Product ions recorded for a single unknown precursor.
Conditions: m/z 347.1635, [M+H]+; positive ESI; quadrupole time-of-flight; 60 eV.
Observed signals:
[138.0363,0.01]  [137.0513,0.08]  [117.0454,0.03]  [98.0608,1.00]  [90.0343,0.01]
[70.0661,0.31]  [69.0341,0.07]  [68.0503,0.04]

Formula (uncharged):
C16H19FN6O2
Predicted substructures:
amide, lactam, benzene ring, aryl fluoride
Putative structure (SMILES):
CC(C)n1nnnc1-c1ccc(NC(=O)CN2CCCC2=O)cc1F
